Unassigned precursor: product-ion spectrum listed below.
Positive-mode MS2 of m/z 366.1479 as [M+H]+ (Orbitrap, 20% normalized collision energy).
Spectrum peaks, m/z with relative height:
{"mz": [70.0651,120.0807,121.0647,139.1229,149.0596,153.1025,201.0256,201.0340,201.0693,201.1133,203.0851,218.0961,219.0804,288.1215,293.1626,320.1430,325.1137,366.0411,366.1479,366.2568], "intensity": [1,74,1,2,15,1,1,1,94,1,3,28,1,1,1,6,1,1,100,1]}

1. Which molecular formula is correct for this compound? C17H23N3O4S
2. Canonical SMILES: CCc1nn(C)c(CC)c1S(=O)(=O)NC(C(=O)O)c1cccc(C)c1
